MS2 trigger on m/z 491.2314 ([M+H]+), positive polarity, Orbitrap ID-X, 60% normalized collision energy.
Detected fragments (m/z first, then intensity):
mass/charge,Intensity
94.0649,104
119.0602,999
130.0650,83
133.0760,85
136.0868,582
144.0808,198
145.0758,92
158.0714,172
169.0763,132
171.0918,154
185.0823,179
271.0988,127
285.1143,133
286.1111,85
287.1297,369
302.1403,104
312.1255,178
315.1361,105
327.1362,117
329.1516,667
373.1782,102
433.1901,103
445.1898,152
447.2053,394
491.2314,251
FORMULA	C28H26N8O
SMILES	C1CN(c2cccc(-c3ccnc(Nc4ccc(-n5cnc(-c6ccc(C)nc6)n5)cc4)n3)c2)CCO1
